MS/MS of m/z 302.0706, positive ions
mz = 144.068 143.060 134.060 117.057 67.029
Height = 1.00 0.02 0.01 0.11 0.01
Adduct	[M+H]+
Formula	C13H11N5O2S
Fragments	144.068 C9H8N2+
Rdbe	11
Smiles	Nc1ncc(S(=O)(=O)Nc2cccc3cccnc23)cn1
Instrument	Orbitrap ID-X
Collision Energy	60% (normalized)
